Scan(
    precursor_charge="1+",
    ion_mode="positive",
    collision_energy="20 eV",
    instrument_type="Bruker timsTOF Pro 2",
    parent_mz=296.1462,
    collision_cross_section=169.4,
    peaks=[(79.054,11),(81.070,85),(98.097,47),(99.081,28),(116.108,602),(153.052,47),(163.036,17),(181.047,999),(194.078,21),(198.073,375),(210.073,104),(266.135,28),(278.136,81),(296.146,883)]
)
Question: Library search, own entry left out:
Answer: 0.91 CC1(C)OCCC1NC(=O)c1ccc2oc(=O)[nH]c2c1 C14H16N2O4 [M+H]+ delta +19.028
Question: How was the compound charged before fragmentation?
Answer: [M+H]+
Question: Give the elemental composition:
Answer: C16H19F2NO2
Question: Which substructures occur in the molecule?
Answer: amide; benzene ring; aryl fluoride
Question: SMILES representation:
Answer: O=C(NCCC1CCCO1)C1CC1c1ccc(F)cc1F
